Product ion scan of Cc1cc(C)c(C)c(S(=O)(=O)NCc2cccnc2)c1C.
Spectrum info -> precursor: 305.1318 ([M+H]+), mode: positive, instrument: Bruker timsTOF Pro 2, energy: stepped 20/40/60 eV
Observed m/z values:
	79.0420:55
	80.0494:13
	93.0580:6
	107.0613:56
	119.0865:4
	133.1020:5
	134.1067:6
	305.1323:100
Collision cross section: 175.4
